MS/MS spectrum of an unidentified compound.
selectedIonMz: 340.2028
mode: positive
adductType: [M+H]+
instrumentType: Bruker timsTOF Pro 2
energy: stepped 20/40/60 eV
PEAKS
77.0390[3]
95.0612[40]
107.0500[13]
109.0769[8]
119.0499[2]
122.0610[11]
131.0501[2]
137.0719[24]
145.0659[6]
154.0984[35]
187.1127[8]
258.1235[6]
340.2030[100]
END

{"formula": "C20H25N3O2", "smiles": "C12(CCCC1)CC(NC(=O)CCc1cncn1C)c1ccccc1O2"}
